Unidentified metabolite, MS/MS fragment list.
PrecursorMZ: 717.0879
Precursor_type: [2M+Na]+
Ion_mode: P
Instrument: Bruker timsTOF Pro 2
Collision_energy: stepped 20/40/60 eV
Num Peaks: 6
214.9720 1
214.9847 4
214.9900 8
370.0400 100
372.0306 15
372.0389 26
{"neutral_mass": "347.0495", "formula": "C16H14ClN3O2S", "rdbe": "11", "groups": "amide, nitrile, thioether, benzene ring, pyridine, aryl chloride", "smiles": "[nH]1c(SC)c(C#N)cc(C(=O)N(C)c2ccc(C)c(Cl)c2)c1=O"}
